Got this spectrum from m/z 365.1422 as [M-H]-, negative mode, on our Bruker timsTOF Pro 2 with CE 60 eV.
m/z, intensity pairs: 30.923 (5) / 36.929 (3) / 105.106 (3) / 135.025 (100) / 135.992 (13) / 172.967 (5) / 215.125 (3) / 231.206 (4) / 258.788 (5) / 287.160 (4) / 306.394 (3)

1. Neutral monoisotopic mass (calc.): 366.1492
2. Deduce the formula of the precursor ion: C20H18FN4O2-
3. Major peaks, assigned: 135.025 C8H4FO-
4. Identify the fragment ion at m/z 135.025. C8H4FO-
5. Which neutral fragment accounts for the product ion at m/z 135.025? C12H14N4O
6. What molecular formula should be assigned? C20H19FN4O2
7. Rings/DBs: 13
8. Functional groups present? amide; benzene ring; piperidine; pyrrolidine; furan; pyrimidine; aryl fluoride
9. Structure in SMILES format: Cc1cc(N2CC3C(C2)C3NC(=O)c2cc3cc(F)ccc3o2)nc(C)n1
